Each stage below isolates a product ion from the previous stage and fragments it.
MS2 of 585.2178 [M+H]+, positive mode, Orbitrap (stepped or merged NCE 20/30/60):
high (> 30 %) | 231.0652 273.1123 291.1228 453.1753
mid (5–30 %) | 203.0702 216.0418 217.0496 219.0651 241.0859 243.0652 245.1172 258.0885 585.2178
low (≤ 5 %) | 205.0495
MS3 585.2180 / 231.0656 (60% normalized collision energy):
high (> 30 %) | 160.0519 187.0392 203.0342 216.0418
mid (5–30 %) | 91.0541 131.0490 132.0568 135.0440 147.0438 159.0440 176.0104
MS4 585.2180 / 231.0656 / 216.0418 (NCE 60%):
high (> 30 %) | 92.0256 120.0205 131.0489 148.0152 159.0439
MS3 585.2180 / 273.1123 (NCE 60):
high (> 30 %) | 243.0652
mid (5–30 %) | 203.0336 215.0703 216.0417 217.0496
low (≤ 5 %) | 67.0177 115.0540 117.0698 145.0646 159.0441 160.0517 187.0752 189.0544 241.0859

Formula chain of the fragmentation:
C27H37O14+, minus C14H26O10 gives C13H11O4+, minus CH3 gives C12H8O4+
C27H37O14+, minus C11H20O10 gives C16H17O4+
Provide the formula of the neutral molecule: C27H36O14
To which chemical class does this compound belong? Organoheterocyclic compounds > Benzopyrans
What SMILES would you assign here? COc1c2c(cc3oc(C)cc(=O)c13)OC(C(C)(C)OC1OC(COC3OCC(O)(CO)C3O)C(O)C(O)C1O)C2
